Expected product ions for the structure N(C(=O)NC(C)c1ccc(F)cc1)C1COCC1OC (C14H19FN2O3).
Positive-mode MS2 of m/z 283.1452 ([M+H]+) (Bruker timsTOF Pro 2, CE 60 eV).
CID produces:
(71.050, 23) (75.045, 21) (77.039, 510) (86.061, 21) (95.030, 46) (97.045, 33) (101.039, 35) (102.047, 79) (103.055, 1000) (118.087, 63) (121.046, 31) (123.061, 235)
